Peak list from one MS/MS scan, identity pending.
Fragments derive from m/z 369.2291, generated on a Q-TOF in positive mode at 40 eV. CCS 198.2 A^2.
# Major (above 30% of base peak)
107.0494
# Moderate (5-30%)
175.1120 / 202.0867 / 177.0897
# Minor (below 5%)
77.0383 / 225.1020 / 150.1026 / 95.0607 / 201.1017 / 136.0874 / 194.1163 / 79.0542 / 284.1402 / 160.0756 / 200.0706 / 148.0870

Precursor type [M+H]+; M(neutral) = 369.2291 - 1.0073 = 368.2218 Da.
Mass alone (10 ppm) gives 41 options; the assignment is C21H28N4O2, error +1.6 ppm, RDBE 10.
Working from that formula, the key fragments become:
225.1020 C14H13N2O+, loss of C7H16N2O
202.0867 C12H12NO2+, loss of C9H17N3
175.1120 C12H15O+, loss of C9H14N4O
107.0494 C7H7O+, loss of C14H22N4O
77.0383 C6H5+, loss of C15H24N4O2; phenyl
Substructures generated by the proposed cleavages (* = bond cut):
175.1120 *Cc1cccc(OC2CCCC2)c1
107.0494 *Cc1cccc(O*)c1
77.0383 *c1cccc(*)c1
Best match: C1(=O)CCC(NCc2cccc(OC3CCCC3)c2)C(c2cnn(C)c2)N1 [C21H28N4O2]
